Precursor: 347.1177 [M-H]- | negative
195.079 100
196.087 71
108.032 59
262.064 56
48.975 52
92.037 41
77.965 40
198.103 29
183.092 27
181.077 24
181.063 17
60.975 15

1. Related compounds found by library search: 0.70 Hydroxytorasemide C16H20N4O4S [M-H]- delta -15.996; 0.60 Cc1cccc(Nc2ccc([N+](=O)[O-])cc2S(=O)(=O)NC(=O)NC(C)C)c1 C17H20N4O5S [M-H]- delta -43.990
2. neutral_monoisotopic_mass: 348.1256
3. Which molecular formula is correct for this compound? C16H20N4O3S
4. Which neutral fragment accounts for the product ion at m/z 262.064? C4H7NO
5. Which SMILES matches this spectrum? Cc1cccc(Nc2ccncc2S(=O)(=O)NC(=O)NC(C)C)c1
6. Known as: Torasemide
7. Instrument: Orbitrap ID-X
8. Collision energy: NCE 60%
